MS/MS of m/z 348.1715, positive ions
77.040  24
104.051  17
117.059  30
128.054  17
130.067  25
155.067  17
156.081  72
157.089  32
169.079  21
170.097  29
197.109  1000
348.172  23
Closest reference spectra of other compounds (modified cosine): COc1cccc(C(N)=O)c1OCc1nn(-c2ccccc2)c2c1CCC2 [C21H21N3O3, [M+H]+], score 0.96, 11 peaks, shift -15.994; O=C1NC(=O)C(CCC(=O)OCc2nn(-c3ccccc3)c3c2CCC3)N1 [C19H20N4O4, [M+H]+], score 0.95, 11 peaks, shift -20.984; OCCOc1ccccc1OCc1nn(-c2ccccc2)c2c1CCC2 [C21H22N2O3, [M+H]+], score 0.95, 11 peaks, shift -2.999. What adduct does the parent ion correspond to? [M+H]+. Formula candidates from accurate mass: C15H26ClF4NO (+0.9 ppm), C10H24ClF2N7O2 (-1.7 ppm), C21H21N3O2 (+2.4 ppm), C10H23F2N5O6 (+7.4 ppm); 52 CHNOPSFCl formulas within 10 ppm. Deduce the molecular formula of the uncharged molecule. C21H21N3O2. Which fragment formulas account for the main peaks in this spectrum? 197.109 C13H13N2+. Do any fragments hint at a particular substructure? 77.040 = phenyl. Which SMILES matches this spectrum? NC(=O)Cc1ccccc1OCc1nn(-c2ccccc2)c2c1CCC2. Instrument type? Bruker timsTOF Pro 2. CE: 20/40/60 eV combined. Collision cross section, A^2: 182.0.
